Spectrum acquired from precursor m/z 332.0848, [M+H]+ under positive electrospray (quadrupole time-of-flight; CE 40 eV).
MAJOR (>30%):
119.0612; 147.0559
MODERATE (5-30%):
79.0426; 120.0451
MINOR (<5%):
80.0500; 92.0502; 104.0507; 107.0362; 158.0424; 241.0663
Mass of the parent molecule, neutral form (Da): 331.0768. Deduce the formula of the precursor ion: C16H12F2N3O3+. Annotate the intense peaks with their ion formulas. 158.0424 C7H6F2NO+; 80.0500 C5H6N+. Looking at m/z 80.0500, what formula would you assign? C5H6N+. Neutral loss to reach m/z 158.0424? C9H6N2O2. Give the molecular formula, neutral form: C16H11F2N3O3. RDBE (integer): 12. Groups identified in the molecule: amide; methoxy; benzene ring; pyridine; aryl fluoride. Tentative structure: c1c(C(=O)Nc2cc(F)c(OC)c(F)c2)noc1-c1ccncc1.
